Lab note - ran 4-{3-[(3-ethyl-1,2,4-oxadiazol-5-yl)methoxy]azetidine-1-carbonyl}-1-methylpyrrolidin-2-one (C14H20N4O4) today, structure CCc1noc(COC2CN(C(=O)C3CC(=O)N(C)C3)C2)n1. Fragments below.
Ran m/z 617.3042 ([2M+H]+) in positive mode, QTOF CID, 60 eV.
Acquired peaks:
- strong (30-100%): 109.077,266.114
- medium (5-30%): 81.045,98.061,100.039,111.056,126.056,138.056,167.083,184.109
- weak (0-5%): 83.059,94.066,143.082,153.067,156.116,198.128,208.109,238.118
Ion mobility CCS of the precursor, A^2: 238.9
